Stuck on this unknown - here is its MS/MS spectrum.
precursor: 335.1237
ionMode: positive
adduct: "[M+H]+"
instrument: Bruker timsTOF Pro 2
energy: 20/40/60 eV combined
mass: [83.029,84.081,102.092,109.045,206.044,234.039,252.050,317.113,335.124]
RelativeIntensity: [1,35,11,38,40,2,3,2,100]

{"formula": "C17H19FN2O2S", "smiles": "O=C(Cc1csc(Cc2ccc(F)cc2)n1)N1CCCC(O)C1"}
